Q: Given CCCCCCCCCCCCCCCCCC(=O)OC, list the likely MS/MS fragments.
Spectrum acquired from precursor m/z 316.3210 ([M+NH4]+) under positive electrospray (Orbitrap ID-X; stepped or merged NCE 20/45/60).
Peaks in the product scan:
s 30-100%: 88.0755 106.0861 316.3214 | m 5-30%: 41.0385 [C3H5+] 43.0542 [C3H7+] 44.0494 57.0698 [C4H9+] 70.0649 71.0853 [C5H11+] 85.1010 [C6H13+] 102.0911
